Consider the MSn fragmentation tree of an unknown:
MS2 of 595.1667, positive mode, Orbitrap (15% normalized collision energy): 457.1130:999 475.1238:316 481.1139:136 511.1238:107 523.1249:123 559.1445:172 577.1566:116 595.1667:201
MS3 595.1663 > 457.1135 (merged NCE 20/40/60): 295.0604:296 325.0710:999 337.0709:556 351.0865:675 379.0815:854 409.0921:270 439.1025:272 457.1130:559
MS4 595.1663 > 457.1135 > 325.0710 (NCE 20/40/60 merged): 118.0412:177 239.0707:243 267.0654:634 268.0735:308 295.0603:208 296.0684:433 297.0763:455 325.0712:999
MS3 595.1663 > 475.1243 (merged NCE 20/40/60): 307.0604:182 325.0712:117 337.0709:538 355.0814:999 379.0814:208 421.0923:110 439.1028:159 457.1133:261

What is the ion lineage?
C27H31O15+ -(C4H10O5)-> C23H21O10+ -(C5H8O4)-> C18H13O6+
C27H31O15+ -(C4H8O4)-> C23H23O11+
1. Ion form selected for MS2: [M+H]+
2. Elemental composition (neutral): C27H30O15
3. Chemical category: Isoflavonoid C-glycosides
4. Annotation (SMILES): O=c1c(-c2ccc(O)cc2)coc2c(C3OC(CO)C(O)C(O)C3O)c(O)c(C3OC(CO)C(O)C(O)C3O)c(O)c12
5. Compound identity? Paniculatin
